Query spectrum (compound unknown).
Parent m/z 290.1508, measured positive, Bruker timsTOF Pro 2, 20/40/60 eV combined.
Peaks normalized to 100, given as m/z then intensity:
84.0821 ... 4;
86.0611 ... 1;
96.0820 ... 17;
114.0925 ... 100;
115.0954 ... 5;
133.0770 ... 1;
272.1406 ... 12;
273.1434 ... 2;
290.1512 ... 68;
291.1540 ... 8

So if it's [M+H]+, the molecule itself is 290.1508 - 1.0073 = 289.1435 Da.
Note: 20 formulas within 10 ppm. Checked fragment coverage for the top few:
C8H19N9OS +0.7 ppm, 90%
C12H20FN3O4 -0.9 ppm, 90%
C13H24NO4P -2.7 ppm, 90%
C15H19N3O3 +3.1 ppm, 90%
Coverage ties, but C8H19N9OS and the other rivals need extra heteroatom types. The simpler C15H19N3O3 is right (+3.1 ppm; RDBE 8).
The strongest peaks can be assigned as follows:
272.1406 C15H18N3O2+, loss of water (H2O)
114.0925 C6H12NO+, loss of C9H8N2O2
96.0820 C6H10N+, loss of C9H10N2O3
84.0821 C5H10N+, loss of C10H10N2O3; tetrahydropyridinium (piperidine type)
Bond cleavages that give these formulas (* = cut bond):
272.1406 *C1CCCN(CC(=O)N2CC(=O)Nc3ccccc32)C1
114.0925 *CN1CCCC(O)C1
96.0820 *CN1CCCC(*)C1
84.0821 *C1CCCN(*)C1
Structure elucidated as c12ccccc1NC(=O)CN2C(=O)CN1CCCC(O)C1; its formula is C15H19N3O3.
